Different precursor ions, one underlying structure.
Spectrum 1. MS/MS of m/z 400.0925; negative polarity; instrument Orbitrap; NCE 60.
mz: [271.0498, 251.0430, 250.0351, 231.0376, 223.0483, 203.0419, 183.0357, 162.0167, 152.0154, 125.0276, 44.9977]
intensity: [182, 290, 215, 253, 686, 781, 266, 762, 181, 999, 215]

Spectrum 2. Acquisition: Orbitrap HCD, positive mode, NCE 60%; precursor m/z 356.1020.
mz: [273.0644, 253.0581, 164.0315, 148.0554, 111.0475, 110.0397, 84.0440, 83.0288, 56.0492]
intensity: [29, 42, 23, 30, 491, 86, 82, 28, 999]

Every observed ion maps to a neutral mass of 355.0943 from 400.0925 as [M+HCOO]-; 355.0947 from 356.1020 as [M+H]+.
{"formula": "C16H13F4N3O2", "fragments": "from the [M+H]+ precursor, 253.0581 C12H8F3N2O+; 111.0475 C6H6FN+; 110.0397 C6H5FN+; 84.0440 C4H6NO+; 56.0492 C3H6N+", "smiles": "C1CC1(N)C(=O)Nc1ccc(Oc2ccc(C(F)(F)F)cn2)c(F)c1"}
